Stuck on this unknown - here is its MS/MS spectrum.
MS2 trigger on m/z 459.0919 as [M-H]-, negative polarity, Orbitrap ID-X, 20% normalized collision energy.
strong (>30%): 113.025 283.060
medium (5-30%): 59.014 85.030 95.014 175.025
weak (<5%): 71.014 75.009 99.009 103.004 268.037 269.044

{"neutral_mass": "460.1006", "precursor_ion": "C22H19O11-", "fragments": "283.060 C16H11O5-, 175.025 C6H7O6-, 113.025 C5H5O3-, 103.004 C3H3O4-, 99.009 C4H3O3-, 95.014 C5H3O2-, 85.030 C4H5O2-, 59.014 C2H3O2-", "neutral_losses": "C6H8O6 (an anhydro-hexuronic acid) to 283.060", "diagnostic_ions": "175.025 = glucuronate minus water; 113.025 = hexuronic-acid or hexose ring fragment; 59.014 = acetate or sugar cross-ring ion", "formula": "C22H20O11", "rdbe": "13", "class": "Flavonoids / Flavonoid glycosides", "np_class": "Shikimates and Phenylpropanoids > Flavonoids", "groups": "carboxylic acid, phenol, alcohol, methoxy, glycoside, benzene ring", "smiles": "COc1c(OC2OC(C(=O)O)C(O)C(O)C2O)cc(O)c2c(=O)cc(-c3ccccc3)oc12", "name": "Wogonoside"}
